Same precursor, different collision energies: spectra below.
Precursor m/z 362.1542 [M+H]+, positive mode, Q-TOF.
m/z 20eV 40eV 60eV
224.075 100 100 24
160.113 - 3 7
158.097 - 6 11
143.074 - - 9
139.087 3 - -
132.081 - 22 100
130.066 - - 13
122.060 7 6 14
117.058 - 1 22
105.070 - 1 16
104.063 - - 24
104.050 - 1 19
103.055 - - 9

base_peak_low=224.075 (C11H14NO2S+); base_peak_high=132.081 (C9H10N+)
Give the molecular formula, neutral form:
C18H23N3O3S
Proposed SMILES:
Cc1c(C(=O)NC(C)c2ccc(N3CCCS3(=O)=O)cc2)ccn1C
